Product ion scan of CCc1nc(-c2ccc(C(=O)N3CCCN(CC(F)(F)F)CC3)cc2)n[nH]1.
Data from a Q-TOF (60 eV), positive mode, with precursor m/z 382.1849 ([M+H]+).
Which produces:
MID, 5 to 30%: [90.0341 [C6H4N+],117.0452,144.0560 [C8H6N3+],157.0639 [C11H9O+],200.0823 [C11H10N3O+]]
HIGH, over 30%: [172.0874 [C10H10N3+]]
CCS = 191.3
